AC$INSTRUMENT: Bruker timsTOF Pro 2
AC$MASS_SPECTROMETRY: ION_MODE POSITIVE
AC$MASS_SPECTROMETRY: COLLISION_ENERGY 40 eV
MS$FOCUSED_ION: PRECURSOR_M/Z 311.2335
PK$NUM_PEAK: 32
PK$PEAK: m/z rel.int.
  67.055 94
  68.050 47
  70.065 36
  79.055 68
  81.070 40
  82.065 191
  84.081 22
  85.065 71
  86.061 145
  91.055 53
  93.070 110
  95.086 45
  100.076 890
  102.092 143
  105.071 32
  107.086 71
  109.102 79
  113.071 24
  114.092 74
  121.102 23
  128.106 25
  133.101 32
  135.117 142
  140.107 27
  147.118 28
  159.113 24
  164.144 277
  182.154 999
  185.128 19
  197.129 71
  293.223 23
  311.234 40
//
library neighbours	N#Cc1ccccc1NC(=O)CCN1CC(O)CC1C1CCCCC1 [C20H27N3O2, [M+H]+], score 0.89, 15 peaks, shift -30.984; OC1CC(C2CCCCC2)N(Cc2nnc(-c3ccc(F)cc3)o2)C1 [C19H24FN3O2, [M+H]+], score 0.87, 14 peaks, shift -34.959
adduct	[M+H]+
neutral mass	310.2256
formula	C17H30N2O3
fragments	182.154 C11H20NO+, 164.144 C11H18N+, 100.076 C5H10NO+
rdbe	4
name	2-(2-cyclohexyl-4-hydroxypyrrolidin-1-yl)-N-[(oxolan-2-yl)methyl]acetamide
smiles	O=C(CN1CC(O)CC1C1CCCCC1)NCC1CCCO1
